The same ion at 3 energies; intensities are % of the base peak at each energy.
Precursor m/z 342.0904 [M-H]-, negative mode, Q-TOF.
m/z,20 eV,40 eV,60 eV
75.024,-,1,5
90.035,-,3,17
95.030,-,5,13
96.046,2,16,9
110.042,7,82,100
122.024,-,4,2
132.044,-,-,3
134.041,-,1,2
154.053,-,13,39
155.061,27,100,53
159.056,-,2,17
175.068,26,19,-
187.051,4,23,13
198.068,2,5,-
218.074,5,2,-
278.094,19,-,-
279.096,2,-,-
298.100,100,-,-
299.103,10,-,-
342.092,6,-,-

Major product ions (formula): 298.100 C16H13FN3O2-; 187.051 C10H7N2O2-; 175.068 C10H8FN2-; 155.061 C10H7N2-; 96.046 C5H6NO-; 95.030 C6H4F-. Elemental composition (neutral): C17H14FN3O4. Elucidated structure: Cc1c(C(=O)NCc2ccc(C(=O)O)o2)cnn1-c1ccccc1F.
